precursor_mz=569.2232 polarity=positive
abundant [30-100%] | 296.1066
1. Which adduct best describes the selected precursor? [2M+Na]+
2. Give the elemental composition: C16H16FNO2
3. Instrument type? Bruker timsTOF Pro 2
4. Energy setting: 20 eV
5. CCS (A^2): 223.6
